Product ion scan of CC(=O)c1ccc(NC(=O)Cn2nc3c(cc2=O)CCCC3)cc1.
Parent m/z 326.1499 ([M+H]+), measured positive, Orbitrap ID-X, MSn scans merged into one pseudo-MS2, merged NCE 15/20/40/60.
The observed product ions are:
m/z: 77.0385, abundance: 32, annotation: C6H5+ | m/z: 79.0541, abundance: 105, annotation: C6H7+ | m/z: 80.0494, abundance: 37 | m/z: 91.0541, abundance: 61, annotation: C7H7+ | m/z: 94.0650, abundance: 28, annotation: C6H8N+ | m/z: 95.0490, abundance: 25 | m/z: 106.0650, abundance: 129, annotation: C7H8N+ | m/z: 107.0729, abundance: 52, annotation: C7H9N+ | m/z: 118.0650, abundance: 23, annotation: C8H8N+ | m/z: 120.0443, abundance: 43, annotation: C7H6NO+ | m/z: 120.0568, abundance: 23, annotation: C8H8O+ | m/z: 134.0600, abundance: 115, annotation: C8H8NO+ | m/z: 135.0678, abundance: 90, annotation: C8H9NO+ | m/z: 135.0915, abundance: 196, annotation: C8H11N2+ | m/z: 163.0865, abundance: 1000, annotation: C9H11N2O+ | m/z: 181.0971, abundance: 33 | m/z: 191.0814, abundance: 742, annotation: C10H11N2O2+
